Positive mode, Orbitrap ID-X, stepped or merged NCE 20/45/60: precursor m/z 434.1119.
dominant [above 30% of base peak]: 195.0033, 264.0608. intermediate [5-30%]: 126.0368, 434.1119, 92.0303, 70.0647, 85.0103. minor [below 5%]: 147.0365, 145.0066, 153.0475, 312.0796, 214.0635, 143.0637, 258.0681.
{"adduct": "[M+H]+", "formula": "C16H21F2N5O3S2", "smiles": "n1cc(S(=O)(=O)N2CCCC2C(=O)NCCc2csc(C)n2)c(C)n1C(F)F", "name": "1-{[1-(DIFLUOROMETHYL)-5-METHYL-1H-PYRAZOL-4-YL]SULFONYL}-N-[2-(2-METHYL-1,3-THIAZOL-4-YL)ETHYL]PROLINAMIDE"}
